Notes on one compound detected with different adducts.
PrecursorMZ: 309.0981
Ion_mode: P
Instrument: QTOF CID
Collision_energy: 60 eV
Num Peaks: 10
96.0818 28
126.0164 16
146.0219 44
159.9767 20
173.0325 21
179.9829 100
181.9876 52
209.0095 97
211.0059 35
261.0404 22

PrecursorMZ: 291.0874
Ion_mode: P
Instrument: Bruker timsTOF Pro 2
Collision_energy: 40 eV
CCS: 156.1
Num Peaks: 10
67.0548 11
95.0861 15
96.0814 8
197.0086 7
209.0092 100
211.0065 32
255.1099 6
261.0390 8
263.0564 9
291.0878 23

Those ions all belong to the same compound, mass 308.0908 from 309.0981 as [M+H]+; 308.0907 from 291.0874 as [M+H-H2O]+.
Which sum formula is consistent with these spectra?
C13H16ClF3N2O
Assigned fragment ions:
from the [M+H-H2O]+ precursor, 263.0564 C11H11ClF3N2+; 209.0092 C7H5ClF3N2+; 96.0814 C6H10N+; 95.0861 C7H11+; 67.0548 C5H7+
Give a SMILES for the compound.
CC(C)(O)C1CCCN1c1ncc(C(F)(F)F)cc1Cl
